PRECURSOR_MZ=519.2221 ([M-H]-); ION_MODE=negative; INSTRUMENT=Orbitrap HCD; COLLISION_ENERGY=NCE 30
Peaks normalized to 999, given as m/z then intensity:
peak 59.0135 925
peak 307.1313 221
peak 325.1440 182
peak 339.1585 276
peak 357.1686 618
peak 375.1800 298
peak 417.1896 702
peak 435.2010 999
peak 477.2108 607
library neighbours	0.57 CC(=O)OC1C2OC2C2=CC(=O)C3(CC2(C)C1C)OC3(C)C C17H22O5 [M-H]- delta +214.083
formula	C27H36O10
diagnostic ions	59.0135 = acetate or sugar cross-ring ion
class	Steroids and steroid derivatives / Hydroxysteroids
groups	ester; phenol; alcohol; methoxy; benzene ring
smiles	COC(=O)C1(C)C(OC(C)=O)CC(OC(C)=O)C2(C)c3c(O)cc(C(C)C)cc3C(O)C(OC(C)=O)C12
